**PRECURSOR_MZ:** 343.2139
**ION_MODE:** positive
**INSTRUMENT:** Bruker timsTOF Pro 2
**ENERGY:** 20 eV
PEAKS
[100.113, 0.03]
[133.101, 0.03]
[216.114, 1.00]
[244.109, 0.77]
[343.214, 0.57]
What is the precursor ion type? [M+H]+. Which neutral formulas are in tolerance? C19H26N4O2 (+3.1 ppm), C14H27ClN8 (+5.6 ppm), C16H30N4O2S (-6.8 ppm); 32 CHNOPSFCl formulas within 10 ppm. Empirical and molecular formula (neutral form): C19H26N4O2. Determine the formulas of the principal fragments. 244.109 C13H14N3O2+; 216.114 C12H14N3O+. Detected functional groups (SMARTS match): amide, methoxy, benzene ring, pyrazole. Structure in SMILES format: COc1ccccc1-c1cc(N(C)CC(=O)N2CCCCCC2)n[nH]1.
